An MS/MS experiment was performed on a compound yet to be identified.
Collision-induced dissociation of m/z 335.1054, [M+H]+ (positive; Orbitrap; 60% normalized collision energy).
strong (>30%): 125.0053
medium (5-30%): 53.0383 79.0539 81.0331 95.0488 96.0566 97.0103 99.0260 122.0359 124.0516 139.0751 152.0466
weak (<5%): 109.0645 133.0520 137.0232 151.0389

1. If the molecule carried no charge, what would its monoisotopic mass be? 334.0987
2. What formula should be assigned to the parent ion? C16H19N2O4S+
3. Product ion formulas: 152.0466 C8H8O3+, 125.0053 C6H5OS+, 124.0516 C7H8O2+, 99.0260 C5H7S+, 97.0103 C5H5S+
4. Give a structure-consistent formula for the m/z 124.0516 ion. C7H8O2+
5. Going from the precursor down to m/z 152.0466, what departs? C8H11N2OS
6. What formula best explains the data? C16H18N2O4S
7. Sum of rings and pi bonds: 9
8. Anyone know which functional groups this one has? amide, methoxy, benzene ring, thiophene
9. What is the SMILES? c1(OC)cc(C=NNC(=O)c2sccc2C)cc(OC)c1OC
